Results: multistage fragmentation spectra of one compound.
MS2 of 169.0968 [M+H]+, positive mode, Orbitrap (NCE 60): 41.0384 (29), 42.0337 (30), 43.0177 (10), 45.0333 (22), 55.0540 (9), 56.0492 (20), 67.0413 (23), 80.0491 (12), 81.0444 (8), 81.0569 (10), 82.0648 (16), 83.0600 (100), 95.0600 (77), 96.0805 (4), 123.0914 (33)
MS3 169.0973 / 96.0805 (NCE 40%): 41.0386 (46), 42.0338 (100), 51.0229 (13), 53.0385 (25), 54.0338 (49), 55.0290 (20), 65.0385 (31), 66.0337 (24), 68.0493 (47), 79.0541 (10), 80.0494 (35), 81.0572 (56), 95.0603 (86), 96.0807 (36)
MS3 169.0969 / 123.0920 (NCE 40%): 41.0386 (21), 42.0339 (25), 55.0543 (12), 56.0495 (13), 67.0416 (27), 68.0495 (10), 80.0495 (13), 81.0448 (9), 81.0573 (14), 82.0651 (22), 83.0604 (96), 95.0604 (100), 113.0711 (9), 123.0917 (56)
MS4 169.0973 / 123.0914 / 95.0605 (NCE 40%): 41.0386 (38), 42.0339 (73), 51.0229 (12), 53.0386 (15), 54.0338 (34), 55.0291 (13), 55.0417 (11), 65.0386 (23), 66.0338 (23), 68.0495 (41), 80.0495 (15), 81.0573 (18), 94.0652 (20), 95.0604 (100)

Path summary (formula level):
C8H13N2O2+, minus CH2O2 gives C7H11N2+, minus C2H4 gives C5H7N2+
Question: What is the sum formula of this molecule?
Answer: C8H12N2O2
Question: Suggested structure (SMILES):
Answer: CCC(C(=O)O)n1nccc1C
Question: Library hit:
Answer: 2-(5-methyl-1H-pyrazol-1-yl)butanoic acid
